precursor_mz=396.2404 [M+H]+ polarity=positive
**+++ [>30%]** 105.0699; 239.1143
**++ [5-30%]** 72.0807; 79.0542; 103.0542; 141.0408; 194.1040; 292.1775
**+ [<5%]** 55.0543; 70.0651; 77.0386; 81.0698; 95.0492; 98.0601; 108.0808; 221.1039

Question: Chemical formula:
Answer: C22H29N5O2
Question: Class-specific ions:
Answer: 77.0386 = phenyl; 70.0651 = pyrrolinium (proline/pyrrolidine immonium)
Question: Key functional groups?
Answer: amide; benzene ring; pyrrolidine
Question: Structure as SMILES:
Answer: O=C(c1nnc(N2CCC3(CCOC3)C2)n1CCc1ccccc1)N1CCCC1
Question: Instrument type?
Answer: Orbitrap ID-X
Question: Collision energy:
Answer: 60% (normalized)
